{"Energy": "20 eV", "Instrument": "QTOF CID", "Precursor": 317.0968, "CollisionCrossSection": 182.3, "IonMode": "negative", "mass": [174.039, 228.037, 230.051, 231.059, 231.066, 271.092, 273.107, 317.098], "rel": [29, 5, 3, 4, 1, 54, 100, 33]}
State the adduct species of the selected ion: [M-H]-
Neutral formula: C16H18N2O3S
For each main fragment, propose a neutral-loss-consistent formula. 273.107 C15H17N2OS-, 271.092 C15H15N2OS-, 231.059 C12H11N2OS-, 230.051 C12H10N2OS-, 228.037 C12H8N2OS-, 174.039 C10H8NS-
Double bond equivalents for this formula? 9
Identify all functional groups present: carboxylic acid, amide, benzene ring, thiazole
Report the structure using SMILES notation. CCCN(CC(=O)O)C(=O)c1cccc(-c2nc(C)cs2)c1
